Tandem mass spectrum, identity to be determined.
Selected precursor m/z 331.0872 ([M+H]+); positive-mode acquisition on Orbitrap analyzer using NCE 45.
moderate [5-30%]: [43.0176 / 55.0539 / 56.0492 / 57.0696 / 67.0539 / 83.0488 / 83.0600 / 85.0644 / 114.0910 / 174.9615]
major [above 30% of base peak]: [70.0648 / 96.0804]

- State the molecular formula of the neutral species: C14H19ClN2O3S
- Top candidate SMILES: O=S(=O)(NC1CN(C2CCOCC2)C1)c1ccccc1Cl
